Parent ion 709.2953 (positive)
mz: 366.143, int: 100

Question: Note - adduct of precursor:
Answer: [2M+Na]+
Question: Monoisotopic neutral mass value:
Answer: 343.1532
Question: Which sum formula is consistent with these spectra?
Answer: C18H21N3O4
Question: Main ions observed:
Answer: 366.143 C18H21N3NaO4+
Question: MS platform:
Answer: Bruker timsTOF Pro 2
Question: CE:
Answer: 20/40/60 eV combined
Question: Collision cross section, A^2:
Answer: 255.8
